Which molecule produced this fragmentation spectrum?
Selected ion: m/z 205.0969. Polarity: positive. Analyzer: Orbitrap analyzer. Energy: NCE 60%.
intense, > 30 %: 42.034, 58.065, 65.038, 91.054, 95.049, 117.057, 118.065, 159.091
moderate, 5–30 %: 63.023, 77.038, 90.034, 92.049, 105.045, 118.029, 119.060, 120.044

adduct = [M+H]+
formula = C11H12N2O2
smiles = CC1=NN(c2ccc(C(=O)O)cc2)CC1
